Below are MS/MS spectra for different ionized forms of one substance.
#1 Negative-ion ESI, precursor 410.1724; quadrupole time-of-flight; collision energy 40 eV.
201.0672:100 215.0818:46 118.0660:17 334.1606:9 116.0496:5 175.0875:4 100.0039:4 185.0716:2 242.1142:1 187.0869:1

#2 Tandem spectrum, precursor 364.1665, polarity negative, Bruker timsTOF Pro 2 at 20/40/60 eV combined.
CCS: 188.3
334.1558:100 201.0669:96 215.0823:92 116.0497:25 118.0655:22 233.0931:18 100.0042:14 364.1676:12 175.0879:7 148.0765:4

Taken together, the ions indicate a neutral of 365.1742 from 410.1724 as [M+HCOO]-; 365.1738 from 364.1665 as [M-H]-.
1. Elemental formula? C21H23N3O3
2. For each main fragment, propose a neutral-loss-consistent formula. from the [M+HCOO]- precursor, 215.0818 C12H11N2O2-; 201.0672 C11H9N2O2-; 175.0875 C10H11N2O-; 118.0660 C8H8N-; 116.0496 C8H6N-
3. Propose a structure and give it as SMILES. O=C(NCC(=O)N1CC(CO)c2ccccc21)N1CCc2ccccc2C1
4. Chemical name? N-{2-[3-(hydroxymethyl)-2,3-dihydro-1H-indol-1-yl]-2-oxoethyl}-1,2,3,4-tetrahydroisoquinoline-2-carboxamide
